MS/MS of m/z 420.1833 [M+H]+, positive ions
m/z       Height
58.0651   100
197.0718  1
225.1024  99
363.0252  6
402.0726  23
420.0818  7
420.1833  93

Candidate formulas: C17H27ClF5N3O (-0.6 ppm), C25H26ClN3O (-1.0 ppm), C20H26ClF4N3 (+2.1 ppm), C13H28F2N5O6P (+3.6 ppm), C16H35Cl2N3O3S (-3.8 ppm); 68 CHNOPSFCl formulas within 5 ppm
Assigned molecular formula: C25H26ClN3O
State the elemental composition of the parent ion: C25H27ClN3O+
Assigned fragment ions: 225.1024 C14H13N2O+; 58.0651 C3H8N+
DBE: 14
MS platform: Orbitrap ID-X
Collision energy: 20% (normalized)
